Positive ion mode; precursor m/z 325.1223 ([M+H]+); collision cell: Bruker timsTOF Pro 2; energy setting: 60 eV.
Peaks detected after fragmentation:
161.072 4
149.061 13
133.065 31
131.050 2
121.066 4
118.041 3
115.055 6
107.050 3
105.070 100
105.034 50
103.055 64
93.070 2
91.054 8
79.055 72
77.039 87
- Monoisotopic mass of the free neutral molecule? 324.1144
- What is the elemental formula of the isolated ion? C15H21N2O4S+
- The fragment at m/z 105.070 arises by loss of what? C7H12N2O4S
- Best-fit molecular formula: C15H20N2O4S
- What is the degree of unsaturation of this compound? 7
- Putative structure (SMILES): CC1NC(=O)CCC1NS(=O)(=O)c1ccc2c(c1)CCCO2
